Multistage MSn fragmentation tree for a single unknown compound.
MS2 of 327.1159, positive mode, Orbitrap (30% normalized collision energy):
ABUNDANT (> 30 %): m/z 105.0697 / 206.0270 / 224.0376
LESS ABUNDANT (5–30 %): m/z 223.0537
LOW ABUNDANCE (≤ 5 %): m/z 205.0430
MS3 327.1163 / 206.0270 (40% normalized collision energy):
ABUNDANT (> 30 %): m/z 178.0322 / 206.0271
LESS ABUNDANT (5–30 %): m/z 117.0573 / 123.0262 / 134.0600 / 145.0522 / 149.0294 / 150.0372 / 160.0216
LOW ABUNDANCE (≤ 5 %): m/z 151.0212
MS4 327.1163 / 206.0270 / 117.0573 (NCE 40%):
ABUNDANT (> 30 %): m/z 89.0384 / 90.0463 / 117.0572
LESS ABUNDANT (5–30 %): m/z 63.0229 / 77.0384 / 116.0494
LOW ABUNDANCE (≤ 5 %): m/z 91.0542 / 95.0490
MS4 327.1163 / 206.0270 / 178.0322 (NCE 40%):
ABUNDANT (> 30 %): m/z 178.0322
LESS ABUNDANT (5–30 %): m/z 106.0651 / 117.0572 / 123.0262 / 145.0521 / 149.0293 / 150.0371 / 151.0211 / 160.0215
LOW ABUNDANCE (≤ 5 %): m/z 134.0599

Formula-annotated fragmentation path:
C18H19N2O2S+, minus C8H11N gives C10H8NO2S+, minus C2HO2S gives C8H7N+
C18H19N2O2S+, minus C8H11N gives C10H8NO2S+, minus CO gives C9H8NOS+
Adduct: [M+H]+
Formula: C18H18N2O2S
Smiles: c1cn(C)c(=O)c2c(C(=O)NC(C)c3ccccc3)c(C)sc12
Name: 2,5-DIMETHYL-4-OXO-N-(1-PHENYLETHYL)-4H,5H-THIENO[3,2-C]PYRIDINE-3-CARBOXAMIDE
